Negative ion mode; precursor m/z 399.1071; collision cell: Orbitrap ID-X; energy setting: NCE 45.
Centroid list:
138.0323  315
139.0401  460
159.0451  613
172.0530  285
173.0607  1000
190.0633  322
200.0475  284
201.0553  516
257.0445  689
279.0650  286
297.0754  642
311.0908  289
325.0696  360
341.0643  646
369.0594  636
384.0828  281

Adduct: [M-H]-
Neutral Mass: 400.1158
Precursor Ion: C21H19O8-
Fragments: 369.0594 C19H13O8-; 341.0643 C18H13O7-; 297.0754 C17H13O5-; 257.0445 C14H9O5-; 173.0607 C11H9O2-
Formula: C21H20O8
Rdbe: 12
Class: Lignans, neolignans and related compounds / Lignan lactones
Np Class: Shikimates and Phenylpropanoids; Lignans
Groups: lactone; phenol; methoxy; benzene ring
Smiles: COc1cc(C2c3cc4c(c(O)c3CC3COC(=O)C32)OCO4)cc(OC)c1O
Name: 4-hydroxy-9-(4-hydroxy-3,5-dimethoxy-phenyl)-5a,6,8a,9-tetrahydro-5H-isobenzofuro[6,5-f][1,3]benzodioxol-8-one
Reported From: Podophyllum peltatum, Sinopodophyllum hexandrum, Linum flavum, Linum capitatum and others
